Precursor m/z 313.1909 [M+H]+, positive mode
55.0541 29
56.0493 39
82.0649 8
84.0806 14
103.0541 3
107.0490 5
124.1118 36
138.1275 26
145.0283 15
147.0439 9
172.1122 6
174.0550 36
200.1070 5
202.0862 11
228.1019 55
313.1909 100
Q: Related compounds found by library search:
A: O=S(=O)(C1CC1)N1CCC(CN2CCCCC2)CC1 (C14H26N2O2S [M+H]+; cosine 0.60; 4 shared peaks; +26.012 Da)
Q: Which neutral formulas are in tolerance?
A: C19H24N2O2 (-0.5 ppm), C13H30Cl2N4 (-3.6 ppm), C16H25FN2O3 (-4.2 ppm), C12H21FN8O (+4.4 ppm); 13 CHNOPSFCl formulas within 5 ppm
Q: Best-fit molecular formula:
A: C19H24N2O2
Q: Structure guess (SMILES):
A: O=c1cc(N2CCC(N3CCCCC3)CC2)c2ccccc2o1
Q: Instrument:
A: Orbitrap ID-X
Q: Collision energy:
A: stepped or merged NCE 20/30/60
